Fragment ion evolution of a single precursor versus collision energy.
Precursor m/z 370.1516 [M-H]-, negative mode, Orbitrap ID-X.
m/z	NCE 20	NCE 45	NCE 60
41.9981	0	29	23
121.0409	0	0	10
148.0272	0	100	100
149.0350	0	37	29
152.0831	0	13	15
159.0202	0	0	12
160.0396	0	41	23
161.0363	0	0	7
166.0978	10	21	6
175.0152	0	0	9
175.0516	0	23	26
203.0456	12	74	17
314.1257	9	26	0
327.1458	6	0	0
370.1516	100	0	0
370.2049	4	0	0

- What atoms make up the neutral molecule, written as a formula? C18H21N5O4
- Output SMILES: Cc1noc(C2CCN(C(=O)Nc3ccc4c(c3)NC(=O)C(C)O4)CC2)n1
